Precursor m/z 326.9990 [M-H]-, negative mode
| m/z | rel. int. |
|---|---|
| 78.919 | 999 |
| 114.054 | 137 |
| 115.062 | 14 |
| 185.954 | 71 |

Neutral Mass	328.0059
Formula	C12H13BrN2O4
Precursor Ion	C12H12BrN2O4-
Diagnostic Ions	78.919 = bromide
Groups	carboxylic acid, amide, pyridine, pyrrolidine, aryl bromide
Smiles	O=C(O)C1CCN(C(=O)Cn2cc(Br)ccc2=O)C1
Instrument	Bruker timsTOF Pro 2
Collision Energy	40 eV
Ccs	167.0
